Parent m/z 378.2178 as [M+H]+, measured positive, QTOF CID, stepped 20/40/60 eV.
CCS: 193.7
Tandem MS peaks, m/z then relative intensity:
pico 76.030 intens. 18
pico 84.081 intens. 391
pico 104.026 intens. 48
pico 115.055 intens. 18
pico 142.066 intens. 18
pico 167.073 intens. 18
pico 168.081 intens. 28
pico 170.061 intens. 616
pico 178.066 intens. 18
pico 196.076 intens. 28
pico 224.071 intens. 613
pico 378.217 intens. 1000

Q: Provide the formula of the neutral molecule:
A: C23H27N3O2
Q: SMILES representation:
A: O=C(Nc1ccccc1)c1cccc(C(=O)N2CCC(CN3CCCC3)C2)c1
Q: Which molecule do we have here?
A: N-phenyl-3-{3-[(pyrrolidin-1-yl)methyl]pyrrolidine-1-carbonyl}benzamide
